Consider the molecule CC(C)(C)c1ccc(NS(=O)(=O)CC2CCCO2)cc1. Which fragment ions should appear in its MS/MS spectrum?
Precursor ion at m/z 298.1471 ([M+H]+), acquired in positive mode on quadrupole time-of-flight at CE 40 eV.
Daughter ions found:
#ProductMz | I(rel)
94.0658 | 2.2
106.0660 | 8.7
119.0865 | 2.3
132.0819 | 2.3
133.0891 | 7.3
134.0972 | 100.0
148.1128 | 18.7
149.1205 | 11.8
160.1127 | 2.6
164.1082 | 5.2
181.0562 | 2.4
CCS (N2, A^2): 171.8
